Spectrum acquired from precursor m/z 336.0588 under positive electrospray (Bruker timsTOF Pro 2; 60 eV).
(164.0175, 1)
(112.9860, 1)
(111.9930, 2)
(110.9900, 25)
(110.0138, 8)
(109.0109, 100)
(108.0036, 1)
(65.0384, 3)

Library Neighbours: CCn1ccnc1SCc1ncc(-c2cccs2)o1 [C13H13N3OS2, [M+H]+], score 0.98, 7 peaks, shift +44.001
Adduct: [M+H]+
Formula: C13H13N5O2S2
Precursor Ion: C13H14N5O2S2+
Smiles: Cc1nnc(SCc2ncc(-c3cccs3)o2)n1CC(N)=O
